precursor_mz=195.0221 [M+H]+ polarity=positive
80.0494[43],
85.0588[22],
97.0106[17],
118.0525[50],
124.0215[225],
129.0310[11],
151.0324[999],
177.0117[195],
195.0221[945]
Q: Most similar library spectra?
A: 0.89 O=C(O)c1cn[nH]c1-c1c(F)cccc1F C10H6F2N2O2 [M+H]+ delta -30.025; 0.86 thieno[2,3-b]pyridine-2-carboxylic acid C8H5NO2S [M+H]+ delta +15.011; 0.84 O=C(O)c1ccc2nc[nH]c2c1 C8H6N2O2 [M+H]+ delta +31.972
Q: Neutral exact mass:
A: 194.0150
Q: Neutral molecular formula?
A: C8H6N2O2S
Q: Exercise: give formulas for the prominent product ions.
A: 177.0117 C8H5N2OS+; 151.0324 C7H7N2S+
Q: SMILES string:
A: O=C(O)c1ccc(-c2ccn[nH]2)s1
Q: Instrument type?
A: Orbitrap ID-X
Q: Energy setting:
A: NCE 20
